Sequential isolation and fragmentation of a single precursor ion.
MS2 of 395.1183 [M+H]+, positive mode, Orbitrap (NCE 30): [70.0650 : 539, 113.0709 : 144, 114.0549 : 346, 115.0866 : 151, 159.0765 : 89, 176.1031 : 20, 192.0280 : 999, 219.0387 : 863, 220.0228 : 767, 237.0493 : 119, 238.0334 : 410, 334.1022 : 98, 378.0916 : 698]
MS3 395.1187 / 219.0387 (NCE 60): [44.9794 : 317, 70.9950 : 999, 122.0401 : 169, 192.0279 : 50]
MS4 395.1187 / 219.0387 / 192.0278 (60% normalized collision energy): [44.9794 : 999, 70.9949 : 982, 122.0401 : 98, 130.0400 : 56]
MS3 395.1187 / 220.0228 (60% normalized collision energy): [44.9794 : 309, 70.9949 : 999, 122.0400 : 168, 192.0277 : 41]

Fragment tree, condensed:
C17H20FN4O4S+, minus C6H12N2O4 gives C11H8FN2S+, minus CHN gives C10H7FNS+
C17H20FN4O4S+, minus C6H13N3O3 gives C11H7FNOS+
FORMULA	C17H19FN4O4S
SMILES	NC(=O)NCCCC(NC(=O)Cc1csc(-c2ccccc2F)n1)C(=O)O
